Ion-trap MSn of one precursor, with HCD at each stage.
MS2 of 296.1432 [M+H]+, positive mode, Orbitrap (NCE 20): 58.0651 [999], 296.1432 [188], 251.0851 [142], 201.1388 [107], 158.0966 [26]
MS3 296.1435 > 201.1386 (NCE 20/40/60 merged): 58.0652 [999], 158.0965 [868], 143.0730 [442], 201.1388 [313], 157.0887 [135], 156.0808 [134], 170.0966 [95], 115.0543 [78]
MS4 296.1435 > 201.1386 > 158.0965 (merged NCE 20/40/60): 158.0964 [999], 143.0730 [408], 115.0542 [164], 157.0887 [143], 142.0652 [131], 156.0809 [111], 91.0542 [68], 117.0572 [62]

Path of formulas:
C14H22N3O2S+ -(CH5NO2S)-> C13H17N2+ -(C2H5N)-> C11H12N+
Elemental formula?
C14H21N3O2S
What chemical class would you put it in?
Organoheterocyclic compounds > Indoles and derivatives > Tryptamines and derivatives
Structural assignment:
c1c(CS(=O)(=O)NC)ccc2[nH]cc(CCN(C)C)c12
What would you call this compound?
sumatriptan
